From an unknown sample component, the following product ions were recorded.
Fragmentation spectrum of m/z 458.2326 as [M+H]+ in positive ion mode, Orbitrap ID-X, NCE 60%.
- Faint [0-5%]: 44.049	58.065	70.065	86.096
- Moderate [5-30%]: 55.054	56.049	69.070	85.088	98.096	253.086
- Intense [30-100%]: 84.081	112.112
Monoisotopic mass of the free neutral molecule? 457.2253
Precursor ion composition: C29H32NO4+
Annotated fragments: 112.112 C7H14N+; 85.088 C5H11N+; 84.081 C5H10N+
What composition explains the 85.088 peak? C5H11N+
Neutral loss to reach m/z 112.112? C22H18O4
Which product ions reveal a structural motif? 84.081 = tetrahydropyridinium (piperidine type)
Formula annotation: C29H31NO4
What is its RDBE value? 15
What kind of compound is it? Hydroxyflavonoids
Which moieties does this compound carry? phenol, tertiary amine, benzene ring, piperidine
State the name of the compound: rac-Acolbifene
Proposed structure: CC1=C(c2ccc(O)cc2)C(c2ccc(OCCN3CCCCC3)cc2)Oc2cc(O)ccc21
